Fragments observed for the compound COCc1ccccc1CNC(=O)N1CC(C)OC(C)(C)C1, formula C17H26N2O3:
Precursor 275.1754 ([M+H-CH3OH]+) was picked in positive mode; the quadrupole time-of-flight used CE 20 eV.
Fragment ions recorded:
intense	275.1753 [C16H23N2O2+] / 156.1024 [C8H14NO2+]
moderate	112.1126 [C7H14N+] / 73.0663 [C4H9O+]
faint	204.1000 / 146.0615 [C9H8NO+] / 119.0503 [C8H7O+] / 118.0653 [C8H8N+]
